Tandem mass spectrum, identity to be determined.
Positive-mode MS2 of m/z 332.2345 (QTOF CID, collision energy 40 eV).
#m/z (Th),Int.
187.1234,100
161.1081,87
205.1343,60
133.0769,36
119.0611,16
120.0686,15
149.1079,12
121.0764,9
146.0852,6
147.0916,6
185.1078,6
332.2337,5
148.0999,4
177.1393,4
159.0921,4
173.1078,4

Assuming [M+H]+, subtracting the adduct gives 332.2345 - 1.0073 = 331.2272 Da for the neutral.
There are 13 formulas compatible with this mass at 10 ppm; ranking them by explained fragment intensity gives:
C19H29N3O2 +3.8 ppm, 98%
C9H27F2N9O2 +5.0 ppm, 32%
C14H30ClN7 +6.3 ppm, 16%
C12H26FN9O +8.4 ppm, 14%
C12H29N9S +1.7 ppm, 12%
The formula C19H29N3O2 best accounts for the observed fragments, at +3.8 ppm and RDBE 7.
Observed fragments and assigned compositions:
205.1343 C12H17N2O+, loss of C7H13NO
187.1234 C12H15N2+, loss of C7H15NO2
161.1081 C10H13N2+, loss of C9H17NO2
133.0769 C8H9N2+, loss of C11H21NO2
119.0611 C7H7N2+, loss of C12H23NO2
Cleaved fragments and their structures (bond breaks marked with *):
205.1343 *CNc1ccccc1N1CCC(O)CC1
187.1234 *CNc1ccccc1N1CCC(*)CC1
Solution: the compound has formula C19H29N3O2 and SMILES C(Nc1ccccc1N1CCC(O)CC1)C(=O)N1CCCCC1C.
